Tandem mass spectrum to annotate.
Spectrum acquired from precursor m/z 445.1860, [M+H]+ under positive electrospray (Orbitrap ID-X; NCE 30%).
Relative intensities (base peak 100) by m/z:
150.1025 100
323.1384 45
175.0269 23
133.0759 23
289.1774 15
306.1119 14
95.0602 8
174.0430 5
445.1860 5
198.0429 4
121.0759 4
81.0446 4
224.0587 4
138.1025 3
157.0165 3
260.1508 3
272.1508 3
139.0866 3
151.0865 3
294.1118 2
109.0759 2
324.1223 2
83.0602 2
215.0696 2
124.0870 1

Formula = C20H25ClN8O2
Rdbe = 12
Groups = amide, pyrrolidine, pyrazole, aryl chloride
Smiles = CCc1n[nH]c(C(=O)N2CC(NC(=O)CCc3cn[nH]c3)C(c3cnn(C)c3)C2)c1Cl
